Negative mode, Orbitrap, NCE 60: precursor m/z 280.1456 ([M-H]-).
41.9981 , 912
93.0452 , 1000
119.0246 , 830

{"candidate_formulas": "C17H19N3O (+0.2 ppm), C9H21ClFN7 (-0.8 ppm), C9H23N5O3S (+2.5 ppm), C12H19F4N3 (+4.9 ppm); 6 CHNOPSFCl formulas within 5 ppm", "formula": "C17H19N3O", "precursor_ion": "C17H18N3O-", "diagnostic_ions": "41.9981 = cyanate", "smiles": "O=C(Nc1ccncc1)N1CCC(Cc2ccccc2)C1"}
